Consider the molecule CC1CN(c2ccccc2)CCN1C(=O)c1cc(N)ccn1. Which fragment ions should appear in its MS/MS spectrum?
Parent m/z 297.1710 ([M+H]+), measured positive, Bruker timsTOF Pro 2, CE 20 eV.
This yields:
strong (>30%): 164.082 [C8H10N3O+] 178.098 [C9H12N3O+] 240.114 [C14H14N3O+] 279.161 [C17H19N4+] 297.172 [C17H21N4O+]
medium (5-30%): 254.129 [C15H16N3O+]
weak (<5%): 121.040 [C6H5N2O+] 204.113 [C11H14N3O+]
